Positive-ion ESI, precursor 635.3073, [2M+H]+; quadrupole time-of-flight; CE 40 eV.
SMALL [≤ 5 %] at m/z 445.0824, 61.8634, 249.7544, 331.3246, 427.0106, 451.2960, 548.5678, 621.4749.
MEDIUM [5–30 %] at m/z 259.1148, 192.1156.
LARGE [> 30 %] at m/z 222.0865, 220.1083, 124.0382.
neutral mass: 317.1488
formula: C15H19N5O3
fragments: 222.0865 C10H12N3O3+; 220.1083 C11H14N3O2+; 124.0382 C6H6NO2+
groups: amide; lactam; pyrazole
smiles: Cc1conc1NC(=O)C1CC(=O)N(C)C1c1cnn(C)c1C
name: (2S,3S)-2-(1,5-dimethyl-1H-pyrazol-4-yl)-1-methyl-N-(4-methyl-1,2-oxazol-3-yl)-5-oxopyrrolidine-3-carboxamide
